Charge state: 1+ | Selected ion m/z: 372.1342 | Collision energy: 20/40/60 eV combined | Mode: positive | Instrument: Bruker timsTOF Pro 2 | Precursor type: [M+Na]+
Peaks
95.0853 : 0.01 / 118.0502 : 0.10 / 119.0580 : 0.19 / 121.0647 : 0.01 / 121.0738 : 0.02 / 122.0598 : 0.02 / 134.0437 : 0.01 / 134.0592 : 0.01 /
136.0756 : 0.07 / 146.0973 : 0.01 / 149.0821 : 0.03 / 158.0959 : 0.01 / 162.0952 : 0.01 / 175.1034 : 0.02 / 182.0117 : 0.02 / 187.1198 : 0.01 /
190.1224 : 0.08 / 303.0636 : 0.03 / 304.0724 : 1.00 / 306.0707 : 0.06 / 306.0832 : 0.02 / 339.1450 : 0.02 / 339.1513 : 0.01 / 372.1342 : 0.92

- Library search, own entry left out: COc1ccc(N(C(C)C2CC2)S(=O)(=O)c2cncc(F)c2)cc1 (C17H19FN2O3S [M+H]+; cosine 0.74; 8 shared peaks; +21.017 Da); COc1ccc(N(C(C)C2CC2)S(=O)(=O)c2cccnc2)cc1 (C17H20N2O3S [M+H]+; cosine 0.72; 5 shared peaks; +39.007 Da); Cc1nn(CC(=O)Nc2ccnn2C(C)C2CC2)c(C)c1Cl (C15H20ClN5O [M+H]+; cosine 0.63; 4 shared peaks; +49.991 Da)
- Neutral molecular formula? C17H23N3O3S
- Structure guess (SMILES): COc1ccc(N(C(C)C2CC2)S(=O)(=O)c2cn(C)c(C)n2)cc1
- Give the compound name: N-(1-cyclopropylethyl)-N-(4-methoxyphenyl)-1,2-dimethyl-1H-imidazole-4-sulfonamide
